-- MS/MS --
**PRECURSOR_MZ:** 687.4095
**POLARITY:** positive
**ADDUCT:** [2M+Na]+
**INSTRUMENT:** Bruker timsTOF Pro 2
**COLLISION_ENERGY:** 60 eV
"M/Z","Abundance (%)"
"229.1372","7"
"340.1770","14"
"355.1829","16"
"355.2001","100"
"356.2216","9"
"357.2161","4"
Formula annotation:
C19H28N2O3
Interpreted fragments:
355.2001 C19H28N2NaO3+
Putative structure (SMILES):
COc1ccccc1N1CCC(CNC(=O)COC2CCCC2)C1
Exam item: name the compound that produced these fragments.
2-(cyclopentyloxy)-N-{[1-(2-methoxyphenyl)pyrrolidin-3-yl]methyl}acetamide
